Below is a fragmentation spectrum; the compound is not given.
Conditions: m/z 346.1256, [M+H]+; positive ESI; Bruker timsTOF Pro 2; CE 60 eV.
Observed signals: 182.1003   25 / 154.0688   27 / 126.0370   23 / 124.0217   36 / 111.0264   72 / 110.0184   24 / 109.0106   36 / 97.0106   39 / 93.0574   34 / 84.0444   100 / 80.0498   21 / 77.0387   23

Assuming [M+H]+, what neutral mass results? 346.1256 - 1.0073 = 345.1183 Da.
Of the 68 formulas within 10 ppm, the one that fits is C14H23N3O3S2 (+0.7 ppm, RDBE 5).
Explained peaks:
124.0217 C6H6NS+, loss of C8H18N2O3S
111.0264 C6H7S+, loss of C8H17N3O3S
109.0106 C6H5S+, loss of C8H19N3O3S
97.0106 C5H5S+, loss of C9H19N3O3S
84.0444 C4H6NO+, loss of C10H18N2O2S2
ID: CCN(CC)S(=O)(=O)c1ccc(CCNC(=O)N2CCC2)s1  FORMULA: C14H23N3O3S2
Isomers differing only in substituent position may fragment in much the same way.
